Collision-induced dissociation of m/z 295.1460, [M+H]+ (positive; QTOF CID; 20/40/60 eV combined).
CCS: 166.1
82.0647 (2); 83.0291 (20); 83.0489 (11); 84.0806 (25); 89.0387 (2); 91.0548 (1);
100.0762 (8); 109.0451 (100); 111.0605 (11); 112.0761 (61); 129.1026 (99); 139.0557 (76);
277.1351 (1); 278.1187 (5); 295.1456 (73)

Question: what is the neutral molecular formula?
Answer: C15H19FN2O3
Question: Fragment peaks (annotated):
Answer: 139.0557 C8H8FO+; 129.1026 C6H13N2O+; 112.0761 C6H10NO+; 109.0451 C7H6F+; 84.0806 C5H10N+
Question: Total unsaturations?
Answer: 7
Question: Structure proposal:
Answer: COc1ccc(F)cc1CC(=O)N1CC(C)C(C(N)=O)C1
